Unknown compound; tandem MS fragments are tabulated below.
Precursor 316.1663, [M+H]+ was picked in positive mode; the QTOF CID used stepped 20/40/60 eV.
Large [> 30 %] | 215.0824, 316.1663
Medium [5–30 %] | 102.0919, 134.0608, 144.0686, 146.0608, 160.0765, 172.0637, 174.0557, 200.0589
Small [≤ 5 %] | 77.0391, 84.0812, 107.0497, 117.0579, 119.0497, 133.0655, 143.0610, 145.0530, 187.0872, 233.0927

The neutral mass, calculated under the [M+H]+ assumption, is 316.1663 - 1.0073 = 315.1590 Da.
Got 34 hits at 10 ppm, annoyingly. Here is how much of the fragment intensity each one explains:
C17H21N3O3 +2.3 ppm, 100%
C11H22N7O2P +5.6 ppm, 94%
C10H18FN9O2 +7.2 ppm, 94%
Fragment-based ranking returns C17H21N3O3; error = +2.3 ppm, RDBE = 9.
Peak-by-peak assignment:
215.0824 C12H11N2O2+, loss of C5H11NO
200.0589 C11H8N2O2+, loss of C6H14NO
172.0637 C10H8N2O+, loss of C7H14NO2
144.0686 C9H8N2+, loss of C8H14NO3
102.0919 C5H12NO+, loss of C12H10N2O2
Here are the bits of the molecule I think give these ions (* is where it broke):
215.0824 *C(=O)c1nc(-c2cccc(OC)c2)[nH]c1C
102.0919 *N1CCC(CO)C1
What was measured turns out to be COc1cccc(-c2nc(C(=O)N3CCC(CO)C3)c(C)[nH]2)c1, i.e. C17H21N3O3.
